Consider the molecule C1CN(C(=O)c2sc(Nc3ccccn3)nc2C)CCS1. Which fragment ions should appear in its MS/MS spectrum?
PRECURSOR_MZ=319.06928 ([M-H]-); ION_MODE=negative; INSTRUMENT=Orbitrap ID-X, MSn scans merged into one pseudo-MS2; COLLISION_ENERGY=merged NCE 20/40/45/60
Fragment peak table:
40.00652: 2%
41.01435: 5%
70.99592: 16%
91.03017: 5%
118.04104: 100%
190.04407: 68%
259.06530: 3%
319.06912: 39%
